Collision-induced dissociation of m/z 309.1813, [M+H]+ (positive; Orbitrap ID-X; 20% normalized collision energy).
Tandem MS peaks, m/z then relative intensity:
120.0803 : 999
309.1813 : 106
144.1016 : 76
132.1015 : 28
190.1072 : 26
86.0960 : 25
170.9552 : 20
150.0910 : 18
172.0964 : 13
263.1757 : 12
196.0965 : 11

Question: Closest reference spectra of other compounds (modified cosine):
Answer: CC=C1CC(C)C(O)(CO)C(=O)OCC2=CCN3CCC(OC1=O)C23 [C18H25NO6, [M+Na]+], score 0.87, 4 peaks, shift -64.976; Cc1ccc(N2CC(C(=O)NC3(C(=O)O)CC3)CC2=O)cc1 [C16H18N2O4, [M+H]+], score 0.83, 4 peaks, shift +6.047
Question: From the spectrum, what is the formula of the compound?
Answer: C16H24N2O4
Question: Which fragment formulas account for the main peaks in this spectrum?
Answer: 144.1016 C7H14NO2+; 120.0803 C8H10N+
Question: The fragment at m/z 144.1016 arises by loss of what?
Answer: C9H11NO2
Question: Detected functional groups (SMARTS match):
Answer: carboxylic acid; amide; alcohol; primary amine; benzene ring
Question: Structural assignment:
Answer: CC(C)CC(NC(=O)C(O)C(N)Cc1ccccc1)C(=O)O
Question: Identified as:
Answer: Bestatin
Question: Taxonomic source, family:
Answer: Streptomycetaceae
